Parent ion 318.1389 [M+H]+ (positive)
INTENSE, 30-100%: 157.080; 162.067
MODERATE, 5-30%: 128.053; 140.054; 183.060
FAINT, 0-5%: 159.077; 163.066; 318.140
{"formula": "C15H19N5OS", "fragments": "183.060 C8H11N2OS+, 162.067 C8H8N3O+, 157.080 C7H13N2S+, 140.054 C7H10NS+, 128.053 C6H10NS+", "groups": "urea; thiazole; pyrimidine", "smiles": "Cc1cnc(C(C)CNC(=O)Nc2cnc(C3CC3)nc2)s1", "instrument": "Bruker timsTOF Pro 2", "collision_energy": "20 eV", "ccs": "180.8"}
